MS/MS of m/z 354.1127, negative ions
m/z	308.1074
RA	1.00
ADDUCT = [M+HCOO]-
FORMULA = C14H19N3O3S
GROUPS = sulfonamide; benzene ring; piperidine
SMILES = C1CN(S(C)(=O)=O)CCC1CNc1nc2ccccc2o1
INSTRUMENT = Orbitrap ID-X
COLLISION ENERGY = NCE 15%
